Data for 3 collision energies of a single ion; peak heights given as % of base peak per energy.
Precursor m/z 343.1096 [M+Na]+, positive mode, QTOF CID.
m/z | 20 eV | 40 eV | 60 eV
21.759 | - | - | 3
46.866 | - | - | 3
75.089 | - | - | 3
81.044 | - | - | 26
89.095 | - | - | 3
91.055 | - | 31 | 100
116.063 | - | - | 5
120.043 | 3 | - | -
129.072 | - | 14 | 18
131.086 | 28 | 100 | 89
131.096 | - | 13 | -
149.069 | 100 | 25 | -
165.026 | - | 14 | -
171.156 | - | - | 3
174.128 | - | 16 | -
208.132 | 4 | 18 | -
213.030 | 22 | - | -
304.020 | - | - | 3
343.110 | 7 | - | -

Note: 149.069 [C6H10N2NaO+] is the top peak at low CE, replaced by 91.055 [C7H7+] once the energy is high.
{"fragments": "213.030 C6H10N2NaO3S+, 149.069 C6H10N2NaO+, 131.086 C10H11+, 91.055 C7H7+, 81.044 C4H5N2+", "formula": "C16H20N2O3S", "smiles": "CCCc1nc(CS(=O)(=O)C2CCCc3ccccc32)no1"}
